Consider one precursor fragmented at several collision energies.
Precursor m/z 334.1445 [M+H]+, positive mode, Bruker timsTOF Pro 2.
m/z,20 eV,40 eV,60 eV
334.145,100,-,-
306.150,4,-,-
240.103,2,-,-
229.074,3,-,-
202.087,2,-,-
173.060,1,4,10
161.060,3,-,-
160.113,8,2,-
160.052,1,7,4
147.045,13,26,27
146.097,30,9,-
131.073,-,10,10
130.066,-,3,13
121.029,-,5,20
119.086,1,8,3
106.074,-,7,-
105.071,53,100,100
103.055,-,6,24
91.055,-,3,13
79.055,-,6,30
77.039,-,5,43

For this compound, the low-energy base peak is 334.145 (C21H20NO3+) and the high-energy base peak is 105.071 (C8H9+).
{"fragments": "147.045 C9H7O2+, 146.097 C10H12N+, 131.073 C9H9N+, 130.066 C9H8N+, 105.071 C8H9+, 103.055 C8H7+, 91.055 C7H7+, 79.055 C6H7+", "formula": "C21H19NO3", "smiles": "Cc1ccc(CN(C(=O)c2cc(=O)c3ccccc3o2)C2CC2)cc1"}
